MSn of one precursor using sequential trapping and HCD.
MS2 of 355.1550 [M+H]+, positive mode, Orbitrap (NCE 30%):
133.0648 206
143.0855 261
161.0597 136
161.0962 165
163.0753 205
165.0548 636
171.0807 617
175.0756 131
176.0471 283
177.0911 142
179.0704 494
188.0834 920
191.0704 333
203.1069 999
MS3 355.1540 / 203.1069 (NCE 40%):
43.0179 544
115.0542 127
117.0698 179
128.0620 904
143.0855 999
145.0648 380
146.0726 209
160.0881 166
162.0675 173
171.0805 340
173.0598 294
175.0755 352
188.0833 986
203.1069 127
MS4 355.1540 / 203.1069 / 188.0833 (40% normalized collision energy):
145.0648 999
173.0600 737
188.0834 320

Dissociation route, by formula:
C21H23O5+, minus C8H8O3 gives C13H15O2+, minus CH3 gives C12H12O2+
1. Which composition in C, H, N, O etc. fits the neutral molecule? C21H22O5
2. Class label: 2-arylbenzofuran flavonoids
3. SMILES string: CC=Cc1cc(OC)c2c(c1)C(C)C(c1cc(OC)c3c(c1)OCO3)O2
